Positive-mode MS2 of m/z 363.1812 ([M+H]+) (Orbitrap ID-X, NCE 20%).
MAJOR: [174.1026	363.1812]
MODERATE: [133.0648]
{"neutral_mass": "362.1743", "candidate_formulas": "C21H22N4O2 (-1.0 ppm), C16H30F4S2 (+3.9 ppm), C18H23FN4O3 (-4.1 ppm); 33 CHNOPSFCl formulas within 5 ppm", "formula": "C21H22N4O2", "precursor_ion": "C21H23N4O2+", "fragments": "174.1026 C10H12N3+; 133.0648 C9H9O+", "smiles": "c1(C(=O)NCC(=O)NCc2ccccc2-n2ccnc2)cc(C)cc(C)c1"}
